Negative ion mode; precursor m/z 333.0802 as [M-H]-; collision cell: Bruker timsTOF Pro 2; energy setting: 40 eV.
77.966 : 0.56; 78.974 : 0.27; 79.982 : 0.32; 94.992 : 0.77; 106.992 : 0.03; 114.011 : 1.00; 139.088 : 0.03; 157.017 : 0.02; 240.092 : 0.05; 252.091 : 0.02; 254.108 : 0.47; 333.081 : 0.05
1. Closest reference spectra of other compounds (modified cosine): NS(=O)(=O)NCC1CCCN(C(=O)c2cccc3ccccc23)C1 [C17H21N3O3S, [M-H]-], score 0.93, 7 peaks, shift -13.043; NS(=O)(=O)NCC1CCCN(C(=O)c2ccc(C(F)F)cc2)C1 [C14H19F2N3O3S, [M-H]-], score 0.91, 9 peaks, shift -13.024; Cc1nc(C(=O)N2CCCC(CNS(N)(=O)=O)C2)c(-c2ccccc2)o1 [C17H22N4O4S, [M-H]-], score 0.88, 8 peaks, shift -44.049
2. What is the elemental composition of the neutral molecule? C12H19ClN4O3S
3. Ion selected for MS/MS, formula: C12H18ClN4O3S-
4. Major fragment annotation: 254.108 C12H17ClN3O-; 240.092 C11H15ClN3O-; 114.011 C5H5ClN-; 94.992 H3N2O2S-; 79.982 H2NO2S-; 78.974 HNO2S-; 77.966 NO2S-
5. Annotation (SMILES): n1(C)cc(Cl)cc1C(=O)N1CCCCC1CNS(N)(=O)=O
